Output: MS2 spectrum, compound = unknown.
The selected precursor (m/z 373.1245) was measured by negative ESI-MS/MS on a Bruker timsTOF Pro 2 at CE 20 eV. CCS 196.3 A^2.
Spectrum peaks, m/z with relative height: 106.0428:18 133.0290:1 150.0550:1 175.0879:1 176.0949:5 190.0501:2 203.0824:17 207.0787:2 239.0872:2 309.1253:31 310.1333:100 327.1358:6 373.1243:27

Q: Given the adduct [M-H]-, what is the neutral mass? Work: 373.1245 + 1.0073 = 374.1318 Da.
Of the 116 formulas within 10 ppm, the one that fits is C19H22N2O4S (+4.7 ppm, RDBE 10).
The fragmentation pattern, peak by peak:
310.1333 C18H18N2O3-, loss of CH3OS
309.1253 C18H17N2O3-, loss of CH4OS
203.0824 C11H11N2O2-, loss of C8H10O2S
106.0428 C7H6O-, loss of C12H15N2O3S
Substructures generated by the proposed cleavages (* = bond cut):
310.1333 *Cc1ccc(CNC(=O)CNC(=O)Cc2ccc(O)cc2)cc1
309.1253 *Cc1ccc(CNC(=O)CNC(=O)Cc2ccc(O)cc2)cc1
106.0428 *Cc1ccc(O)cc1
Compound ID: 2-[2-(4-hydroxyphenyl)acetamido]-N-{[4-(methanesulfinylmethyl)phenyl]methyl}acetamide; molecular formula C19H22N2O4S; SMILES CS(=O)Cc1ccc(CNC(=O)CNC(=O)Cc2ccc(O)cc2)cc1
